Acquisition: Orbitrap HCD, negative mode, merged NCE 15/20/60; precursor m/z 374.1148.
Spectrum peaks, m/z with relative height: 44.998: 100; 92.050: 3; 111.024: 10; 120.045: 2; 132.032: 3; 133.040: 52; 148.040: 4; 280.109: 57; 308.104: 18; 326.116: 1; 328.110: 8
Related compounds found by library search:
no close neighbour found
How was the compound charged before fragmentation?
[M+HCOO]-
Possible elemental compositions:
C13H20F4NO2P (-0.6 ppm), C13H15N9S (-1.6 ppm), C17H16FN3O3 (-3.0 ppm); 28 CHNOPSFCl formulas within 5 ppm
Anyone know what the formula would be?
C17H16FN3O3
What's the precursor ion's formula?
C18H17FN3O5-
Mass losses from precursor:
CH2O2 (formic acid from the adduct) to 328.110
Rings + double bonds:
11
Propose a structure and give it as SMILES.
c1cocc1-c1cnn(CCNC(=O)COc2ccccc2F)c1
